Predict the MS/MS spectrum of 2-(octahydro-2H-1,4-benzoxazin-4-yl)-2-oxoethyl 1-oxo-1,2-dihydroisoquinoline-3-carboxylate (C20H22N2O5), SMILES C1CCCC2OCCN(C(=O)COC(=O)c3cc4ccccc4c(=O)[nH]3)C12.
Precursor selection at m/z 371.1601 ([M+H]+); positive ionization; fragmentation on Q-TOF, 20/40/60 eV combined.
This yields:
144.0450: 1.00 C9H6NO+, 172.0398: 0.48 C10H6NO2+, 142.1231: 0.33 C8H16NO+, 230.0452: 0.30 C12H8NO4+, 89.0388: 0.26, 371.1603: 0.13 C20H23N2O5+, 154.1231: 0.07 C9H16NO+, 182.1181: 0.07 C10H16NO2+, 117.0340: 0.07, 140.1075: 0.04 C8H14NO+
CCS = 188.6
